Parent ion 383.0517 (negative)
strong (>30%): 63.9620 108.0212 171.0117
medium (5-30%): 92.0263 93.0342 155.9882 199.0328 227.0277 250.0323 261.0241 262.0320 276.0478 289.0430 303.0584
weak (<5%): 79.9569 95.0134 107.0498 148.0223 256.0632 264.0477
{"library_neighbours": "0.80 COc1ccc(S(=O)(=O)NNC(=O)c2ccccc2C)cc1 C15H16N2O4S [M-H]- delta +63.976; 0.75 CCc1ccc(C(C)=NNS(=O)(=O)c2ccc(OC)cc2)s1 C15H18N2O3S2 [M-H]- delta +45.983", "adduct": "[M-H]-", "neutral_mass": "384.0602", "formula": "C19H16N2O3S2", "fragments": "199.0328 C11H7N2S-, 171.0117 C7H7O3S-, 155.9882 C6H4O3S-, 107.0498 C7H7O-, 93.0342 C6H5O-, 92.0263 C6H4O-, 79.9569 O3S-, 63.9620 O2S-", "groups": "methoxy, aniline nitrogen, nitrile, sulfonamide, benzene ring, thiophene", "smiles": "COc1ccc(S(=O)(=O)Nc2cc(-c3csc(C#N)c3)ccc2C)cc1", "instrument": "Orbitrap ID-X", "collision_energy": "NCE 60"}
